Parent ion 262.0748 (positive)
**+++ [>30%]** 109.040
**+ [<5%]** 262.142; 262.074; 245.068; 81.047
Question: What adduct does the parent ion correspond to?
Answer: [M+H-CH3OH]+
Question: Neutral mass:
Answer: 293.0931
Question: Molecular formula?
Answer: C14H16ClN3O2
Question: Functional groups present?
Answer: amide, methoxy, benzene ring, imidazole, aryl chloride
Question: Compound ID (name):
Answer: N-[2-(4-chlorophenyl)-2-methoxyethyl]-1-methyl-1H-imidazole-4-carboxamide
Question: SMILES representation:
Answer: COC(CNC(=O)c1cn(C)cn1)c1ccc(Cl)cc1
Question: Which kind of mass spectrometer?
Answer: Bruker timsTOF Pro 2
Question: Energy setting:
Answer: 20 eV
Question: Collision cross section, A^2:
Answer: 168.3
